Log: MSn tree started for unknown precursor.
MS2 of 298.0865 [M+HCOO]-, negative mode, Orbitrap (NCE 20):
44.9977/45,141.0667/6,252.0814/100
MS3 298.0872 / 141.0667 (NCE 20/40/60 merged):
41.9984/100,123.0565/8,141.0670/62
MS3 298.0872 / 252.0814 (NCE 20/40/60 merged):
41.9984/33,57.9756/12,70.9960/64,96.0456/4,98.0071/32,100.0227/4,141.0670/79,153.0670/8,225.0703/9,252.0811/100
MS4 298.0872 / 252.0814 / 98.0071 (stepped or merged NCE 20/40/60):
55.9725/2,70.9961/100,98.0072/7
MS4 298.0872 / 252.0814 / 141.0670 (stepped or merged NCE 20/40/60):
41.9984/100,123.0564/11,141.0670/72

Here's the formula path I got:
C12H16N3O4S-, minus C6H7NO2S gives C6H9N2O2-
C12H16N3O4S-, minus CH2O2 gives C11H14N3O2S-, minus C7H10N2O2 gives C4H4NS-
C12H16N3O4S-, minus CH2O2 gives C11H14N3O2S-, minus C5H5NS gives C6H9N2O2-
Q: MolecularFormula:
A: C11H15N3O2S
Q: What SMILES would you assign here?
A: Cc1ncsc1CNC(=O)C1CCNC(=O)C1
